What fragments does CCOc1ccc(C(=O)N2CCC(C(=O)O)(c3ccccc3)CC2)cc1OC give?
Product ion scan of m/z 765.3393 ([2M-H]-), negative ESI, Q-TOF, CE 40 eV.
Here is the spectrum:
ms2 <- data.frame(moz = c(338.1777, 322.1473, 294.1139),
  rel = c(100, 8, 18))
CCS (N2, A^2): 289.5
